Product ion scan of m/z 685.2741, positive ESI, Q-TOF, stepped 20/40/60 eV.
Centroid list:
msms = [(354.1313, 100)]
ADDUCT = [2M+Na]+
NEUTRAL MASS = 331.1420
FORMULA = C18H21NO5
FRAGMENTS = 354.1313 C18H21NNaO5+
